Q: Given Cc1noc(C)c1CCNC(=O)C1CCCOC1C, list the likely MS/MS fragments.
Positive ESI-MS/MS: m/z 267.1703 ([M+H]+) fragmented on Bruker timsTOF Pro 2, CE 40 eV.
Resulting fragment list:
71.0498 7 C4H7O+
79.0545 9 C6H7+
81.0706 17 C6H9+
82.0657 100 C5H8N+
98.0840 3 C5H10N2+
99.0810 25 C6H11O+
112.0762 12 C6H10NO+
124.0762 73 C7H10NO+
141.1028 53 C7H13N2O+
167.0819 8 C8H11N2O2+
CCS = 160.2
